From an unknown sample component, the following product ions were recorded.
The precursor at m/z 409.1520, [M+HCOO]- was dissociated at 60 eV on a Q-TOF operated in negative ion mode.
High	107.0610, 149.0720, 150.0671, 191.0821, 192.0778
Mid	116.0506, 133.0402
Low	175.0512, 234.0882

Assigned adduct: [M+HCOO]-. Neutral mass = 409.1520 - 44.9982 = 364.1538 Da.
10 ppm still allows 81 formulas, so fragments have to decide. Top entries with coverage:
C20H20N4O3 +0.7 ppm, 100%
C13H20N10OS -1.2 ppm, 100%
C18H22F2N4S +1.3 ppm, 100%
Tie-break: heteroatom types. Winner C20H20N4O3 (+0.7 ppm, RDBE 13); runner-up C13H20N10OS needs more element kinds.
Assign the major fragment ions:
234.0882 C11H12N3O3-, loss of C10H9NO2
192.0778 C9H10N3O2-, loss of C12H11NO3
191.0821 C10H11N2O2-, loss of C11H10N2O3
175.0512 C9H7N2O2-, loss of C12H14N2O3
149.0720 C8H9N2O-, loss of C13H12N2O4
116.0506 C8H6N-, loss of C13H15N3O5
Rough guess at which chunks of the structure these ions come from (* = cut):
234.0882 *NC(=O)c1cc(NC(C)=O)cc(NC(C)=O)c1
191.0821 *c1cc(NC(C)=O)cc(NC(C)=O)c1
116.0506 *c1cc2ccccc2[nH]1
Identified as O=C(C)Nc1cc(NC(C)=O)cc(C(=O)NCc2cc3ccccc3[nH]2)c1 (molecular formula C20H20N4O3).
